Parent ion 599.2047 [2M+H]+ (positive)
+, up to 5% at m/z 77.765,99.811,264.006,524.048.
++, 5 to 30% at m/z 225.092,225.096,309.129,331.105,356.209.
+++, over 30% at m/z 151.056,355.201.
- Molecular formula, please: C14H18FNO3S
- Assign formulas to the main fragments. 151.056 C9H8FO+
- Give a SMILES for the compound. Cc1cc(F)cc(C)c1C(=O)NCC1CCCS1(=O)=O
- MS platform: Bruker timsTOF Pro 2
- Which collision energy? 40 eV
- CCS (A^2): 231.6
